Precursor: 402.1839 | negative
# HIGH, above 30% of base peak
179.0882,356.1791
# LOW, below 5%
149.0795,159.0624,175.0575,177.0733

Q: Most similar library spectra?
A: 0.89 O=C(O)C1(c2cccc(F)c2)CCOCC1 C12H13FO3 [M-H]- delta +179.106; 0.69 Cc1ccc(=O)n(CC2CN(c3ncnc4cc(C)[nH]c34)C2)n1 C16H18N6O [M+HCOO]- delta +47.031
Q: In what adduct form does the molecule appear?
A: [M+HCOO]-
Q: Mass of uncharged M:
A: 357.1853
Q: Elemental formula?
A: C20H24FN3O2
Q: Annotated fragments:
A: 356.1791 C20H23FN3O2-; 179.0882 C11H12FO-; 177.0733 C11H10FO-
Q: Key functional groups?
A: amide, benzene ring, pyrazole, aryl fluoride
Q: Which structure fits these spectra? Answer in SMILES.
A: Cn1cc2c(n1)CCCC2NC(=O)C1(c2cccc(F)c2)CCOCC1
Q: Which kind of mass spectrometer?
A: Bruker timsTOF Pro 2
Q: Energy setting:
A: stepped 20/40/60 eV
Q: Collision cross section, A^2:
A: 192.9
